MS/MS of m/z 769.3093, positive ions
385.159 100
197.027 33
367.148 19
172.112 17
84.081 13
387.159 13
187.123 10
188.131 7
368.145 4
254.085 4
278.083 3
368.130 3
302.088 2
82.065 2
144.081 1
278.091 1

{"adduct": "[2M+H]+", "neutral_mass": "384.1508", "formula": "C21H24N2O3S", "precursor_ion": "C42H49N4O6S2+", "fragments": "367.148 C21H23N2O2S+, 254.085 C12H16NO3S+, 197.027 C9H9O3S+, 187.123 C12H15N2+, 172.112 C12H14N+, 84.081 C5H10N+", "smiles": "N12CCCC1CN(C(=O)c1cccc(S(=O)(=O)CC)c1)c1ccccc1C2", "instrument": "Bruker timsTOF Pro 2", "collision_energy": "60 eV", "ccs": "260.4"}
